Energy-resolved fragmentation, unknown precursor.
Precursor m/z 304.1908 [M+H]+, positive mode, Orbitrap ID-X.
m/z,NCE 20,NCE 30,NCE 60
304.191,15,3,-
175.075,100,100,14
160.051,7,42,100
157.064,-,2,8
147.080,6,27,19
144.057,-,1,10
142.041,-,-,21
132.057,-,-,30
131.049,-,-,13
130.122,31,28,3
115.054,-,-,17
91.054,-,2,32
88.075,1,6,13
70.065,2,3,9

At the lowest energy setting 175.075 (C11H11O2+) is the base peak; at the highest, 160.051 (C10H8O2+) is.
Which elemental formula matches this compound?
C18H25NO3
SMILES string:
COc1ccc(C2CC2C(=O)N2CCC(C)OC(C)C2)cc1
Proper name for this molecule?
(2RS,7SR)-4-[(1RS&,2RS&)-2-(4-methoxyphenyl)cyclopropanecarbonyl]-2,7-dimethyl-1,4-oxazepane
